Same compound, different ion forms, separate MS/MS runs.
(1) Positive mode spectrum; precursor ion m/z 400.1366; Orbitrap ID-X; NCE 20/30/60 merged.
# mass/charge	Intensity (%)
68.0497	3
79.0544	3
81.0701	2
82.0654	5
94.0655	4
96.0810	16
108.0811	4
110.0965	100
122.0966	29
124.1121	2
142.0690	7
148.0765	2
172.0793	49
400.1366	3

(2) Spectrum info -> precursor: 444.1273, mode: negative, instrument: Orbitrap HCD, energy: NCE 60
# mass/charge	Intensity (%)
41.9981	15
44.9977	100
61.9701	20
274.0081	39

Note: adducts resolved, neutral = 399.1293 from 400.1366 as [M+H]+; 399.1291 from 444.1273 as [M+HCOO]-.
Formula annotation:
C17H25N3O4S2
Which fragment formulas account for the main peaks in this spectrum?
from the [M+H]+ precursor, 172.0793 C8H14NOS+, 142.0690 C7H12NS+, 122.0966 C8H12N+, 110.0965 C7H12N+, 96.0810 C6H10N+
Please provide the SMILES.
c1(S(=O)(=O)NCC)ccc(C(=O)N=S2(=O)CCCC3(CCCN3)C2)cc1
